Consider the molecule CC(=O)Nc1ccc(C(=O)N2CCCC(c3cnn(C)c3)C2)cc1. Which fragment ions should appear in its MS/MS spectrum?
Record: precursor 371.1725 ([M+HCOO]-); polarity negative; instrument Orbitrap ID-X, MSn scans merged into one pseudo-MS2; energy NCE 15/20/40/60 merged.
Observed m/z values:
41.9983 [7] = CNO-
44.9977 [22]
92.0505 [11] = C6H6N-
120.0454 [4] = C7H6NO-
133.0533 [6] = C8H7NO-
147.0562 [4] = C8H7N2O-
283.1562 [35] = C16H19N4O-
325.1669 [100] = C18H21N4O2-
